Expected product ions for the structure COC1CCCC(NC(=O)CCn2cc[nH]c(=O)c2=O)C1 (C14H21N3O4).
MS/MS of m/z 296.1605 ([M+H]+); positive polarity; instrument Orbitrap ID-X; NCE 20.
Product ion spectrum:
<peak mz="152.1069" i="100.0"/>, <peak mz="167.0452" i="99.7"/>, <peak mz="184.0719" i="57.8"/>, <peak mz="264.1353" i="31.1"/>, <peak mz="184.1334" i="20.6"/>, <peak mz="296.1615" i="11.9"/>, <peak mz="113.0342" i="7.5"/>, <peak mz="55.0176" i="7.3"/>, <peak mz="81.0695" i="5.1"/>, <peak mz="72.0440" i="4.0"/>, <peak mz="166.0611" i="2.2"/>
